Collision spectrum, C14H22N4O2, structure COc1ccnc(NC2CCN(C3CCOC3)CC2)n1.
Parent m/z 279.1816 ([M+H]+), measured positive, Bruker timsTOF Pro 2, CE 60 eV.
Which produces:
67.0555	75
70.0663	439
79.0563	85
80.0504	69
82.0656	675
83.0738	999
84.0711	60
84.0822	144
94.0643	96
96.0811	411
109.0388	56
164.0835	67
196.1782	62
CCS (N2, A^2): 161.8
